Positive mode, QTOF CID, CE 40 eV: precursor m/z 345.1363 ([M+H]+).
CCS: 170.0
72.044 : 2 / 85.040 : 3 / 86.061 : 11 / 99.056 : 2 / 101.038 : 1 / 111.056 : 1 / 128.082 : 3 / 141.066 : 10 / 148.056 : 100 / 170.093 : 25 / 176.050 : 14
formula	C17H17FN4O3
rdbe	11
smiles	Cc1nnc(C2CN(C(=O)Cc3c[nH]c4ccc(F)cc34)CCO2)o1
